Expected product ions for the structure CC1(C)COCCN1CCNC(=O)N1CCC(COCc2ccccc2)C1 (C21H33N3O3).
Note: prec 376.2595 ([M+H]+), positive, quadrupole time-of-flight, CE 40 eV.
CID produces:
MZ <- c(71.061, 91.055, 113.072, 139.087, 169.098, 185.129, 192.139, 261.160)
relInt <- c(3, 27, 39, 4, 9, 36, 6, 100)
